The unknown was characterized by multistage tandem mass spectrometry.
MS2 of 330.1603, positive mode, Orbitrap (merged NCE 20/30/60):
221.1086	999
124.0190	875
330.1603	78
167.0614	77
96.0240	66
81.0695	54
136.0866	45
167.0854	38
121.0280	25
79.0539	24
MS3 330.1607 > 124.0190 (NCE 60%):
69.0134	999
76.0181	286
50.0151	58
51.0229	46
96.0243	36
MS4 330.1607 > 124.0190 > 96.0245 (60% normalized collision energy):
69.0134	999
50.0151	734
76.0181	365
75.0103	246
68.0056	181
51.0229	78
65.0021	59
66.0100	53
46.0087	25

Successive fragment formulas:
C18H21FN3O2+ -(C12H18N2O)-> C6H3FNO+ -(CO)-> C5H3FN+
Q: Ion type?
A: [M+H]+
Q: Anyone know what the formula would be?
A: C18H20FN3O2
Q: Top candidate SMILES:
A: Cc1cccc(OCC2CCCN(C(=O)c3ccncc3F)C2)n1
